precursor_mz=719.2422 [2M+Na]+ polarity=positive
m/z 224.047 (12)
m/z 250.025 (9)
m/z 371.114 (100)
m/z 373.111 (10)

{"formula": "C16H20N4O3S", "fragments": "250.025 C8H9N3NaO3S+; 224.047 C7H11N3NaO2S+", "smiles": "COC(=O)CCCc1nnc(NC(=O)NC(C)c2ccccc2)s1", "instrument": "Bruker timsTOF Pro 2", "collision_energy": "stepped 20/40/60 eV", "ccs": "249.6"}
